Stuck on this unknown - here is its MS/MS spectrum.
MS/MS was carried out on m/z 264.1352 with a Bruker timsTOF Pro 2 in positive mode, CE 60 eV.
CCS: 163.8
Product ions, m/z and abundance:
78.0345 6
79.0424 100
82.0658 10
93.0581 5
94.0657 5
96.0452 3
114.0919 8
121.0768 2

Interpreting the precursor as [M+H]+ gives M = 264.1352 - 1.0073, i.e. 263.1279 Da.
10 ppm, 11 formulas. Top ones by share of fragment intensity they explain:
C10H18FN3O4 -0.8 ppm, 100%
C13H17N3O3 +3.5 ppm, 100%
C11H14FN7 -5.9 ppm, 98%
C7H18N7O2P +7.5 ppm, 100%
Parsimony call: C13H17N3O3 (+3.5 ppm, RDBE 7) beats C10H18FN3O4, which covers the fragments equally but needs more heteroatom kinds.
Here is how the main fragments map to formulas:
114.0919 C6H12NO+, loss of C7H6N2O2
94.0657 C6H8N+, loss of C7H10N2O3
93.0581 C6H7N+, loss of C7H11N2O3
82.0658 C5H8N+, loss of C8H10N2O3
79.0424 C5H5N+, loss of C8H13N2O3
78.0345 C5H4N+, loss of C8H14N2O3
This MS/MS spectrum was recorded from C(=O)(c1ccncc1)N1CCCC1(COC)C(N)=O, which has the formula C13H17N3O3.
